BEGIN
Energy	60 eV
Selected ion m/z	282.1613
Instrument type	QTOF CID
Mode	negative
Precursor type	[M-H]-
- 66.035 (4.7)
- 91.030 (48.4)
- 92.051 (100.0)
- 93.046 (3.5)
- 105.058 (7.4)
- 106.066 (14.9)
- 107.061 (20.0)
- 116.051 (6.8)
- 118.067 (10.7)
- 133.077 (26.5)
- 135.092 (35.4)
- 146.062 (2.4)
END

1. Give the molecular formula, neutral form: C17H21N3O
2. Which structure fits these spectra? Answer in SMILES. O=C(CCN1CCCC1c1ccc[nH]1)Nc1ccccc1
